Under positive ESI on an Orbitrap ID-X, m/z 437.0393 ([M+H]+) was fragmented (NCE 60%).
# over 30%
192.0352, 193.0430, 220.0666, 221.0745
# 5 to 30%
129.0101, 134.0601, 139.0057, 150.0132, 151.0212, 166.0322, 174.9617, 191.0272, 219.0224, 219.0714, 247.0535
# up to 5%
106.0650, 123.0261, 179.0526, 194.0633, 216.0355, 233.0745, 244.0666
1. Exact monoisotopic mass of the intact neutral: 436.0318
2. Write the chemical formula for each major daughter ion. 221.0745 C11H13N2OS+, 220.0666 C11H12N2OS+, 192.0352 C9H8N2OS+
3. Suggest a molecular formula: C19H17ClN2O4S2
4. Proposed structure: CCOc1ccc(-c2csc(NC(=O)CS(=O)(=O)c3ccc(Cl)cc3)n2)cc1
